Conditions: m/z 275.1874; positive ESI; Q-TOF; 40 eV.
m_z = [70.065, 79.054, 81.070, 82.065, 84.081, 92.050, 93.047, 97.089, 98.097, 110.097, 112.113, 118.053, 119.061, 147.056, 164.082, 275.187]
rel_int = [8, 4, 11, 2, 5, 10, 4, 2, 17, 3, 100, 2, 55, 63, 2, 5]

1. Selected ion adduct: [M+H]+
2. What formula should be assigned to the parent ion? C15H23N4O+
3. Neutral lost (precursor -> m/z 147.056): C7H16N2
4. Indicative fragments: 70.065 = pyrrolinium (proline/pyrrolidine immonium)
5. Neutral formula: C15H22N4O
6. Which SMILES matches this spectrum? CC1CCC(CNC(=O)c2cnc(C3CC3)nc2)N1C
7. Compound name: 2-cyclopropyl-N-{[(2S,5S)-1,5-dimethylpyrrolidin-2-yl]methyl}pyrimidine-5-carboxamide
